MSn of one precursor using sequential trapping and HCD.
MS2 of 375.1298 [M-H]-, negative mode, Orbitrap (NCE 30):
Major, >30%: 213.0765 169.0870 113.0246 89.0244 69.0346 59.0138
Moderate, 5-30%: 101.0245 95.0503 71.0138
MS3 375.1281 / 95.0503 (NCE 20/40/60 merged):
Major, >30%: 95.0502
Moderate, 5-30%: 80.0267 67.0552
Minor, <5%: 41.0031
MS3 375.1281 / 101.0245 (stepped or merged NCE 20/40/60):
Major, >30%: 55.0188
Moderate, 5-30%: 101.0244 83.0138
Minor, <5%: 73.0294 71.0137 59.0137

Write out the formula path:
C16H23O10-, minus C10H16O9 gives C6H7O-
C16H23O10-, minus C12H18O7 gives C4H5O3-
1. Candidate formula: C16H24O10
2. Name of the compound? Loganic acid
3. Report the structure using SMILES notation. CC1C(O)CC2C(C(=O)O)=COC(OC3OC(CO)C(O)C(O)C3O)C21
4. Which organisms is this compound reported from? Strychnos lucida, Strychnos nux-vomica, Strychnos axillaris, Cistanche tubulosa, among others
